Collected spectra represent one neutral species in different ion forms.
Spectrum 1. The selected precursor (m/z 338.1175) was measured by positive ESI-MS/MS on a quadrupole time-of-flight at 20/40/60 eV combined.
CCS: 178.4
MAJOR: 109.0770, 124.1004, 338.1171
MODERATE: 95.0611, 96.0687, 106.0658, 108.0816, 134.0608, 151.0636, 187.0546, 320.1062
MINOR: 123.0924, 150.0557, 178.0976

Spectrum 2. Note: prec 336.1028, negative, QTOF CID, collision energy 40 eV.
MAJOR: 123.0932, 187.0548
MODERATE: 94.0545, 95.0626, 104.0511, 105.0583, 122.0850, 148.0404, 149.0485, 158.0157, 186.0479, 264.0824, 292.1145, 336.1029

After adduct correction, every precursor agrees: 337.1102 from 338.1175 as [M+H]+; 337.1101 from 336.1028 as [M-H]-.
1. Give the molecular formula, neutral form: C15H19N3O4S
2. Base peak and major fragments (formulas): from the [M-H]- precursor, 292.1145 C14H18N3O2S-; 187.0548 C7H11N2O2S-; 158.0157 C5H6N2O2S-; 149.0485 C8H7NO2-; 123.0932 C7H11N2-
3. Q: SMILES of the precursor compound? C(C)n1nc(C)c(S(=O)(=O)Nc2ccc(C(=O)O)cc2C)c1C
